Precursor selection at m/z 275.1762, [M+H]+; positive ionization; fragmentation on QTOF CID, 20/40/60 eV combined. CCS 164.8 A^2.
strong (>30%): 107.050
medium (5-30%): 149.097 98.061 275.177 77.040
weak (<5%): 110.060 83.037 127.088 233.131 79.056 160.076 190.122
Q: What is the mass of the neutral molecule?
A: 274.1681
Q: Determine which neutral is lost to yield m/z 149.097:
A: C6H10N2O
Q: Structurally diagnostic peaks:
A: 107.050 = hydroxybenzyl; 77.040 = phenyl
Q: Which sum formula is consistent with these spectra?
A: C16H22N2O2
Q: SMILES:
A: CCc1ncc(CNCc2ccc(OC(C)C)cc2)o1
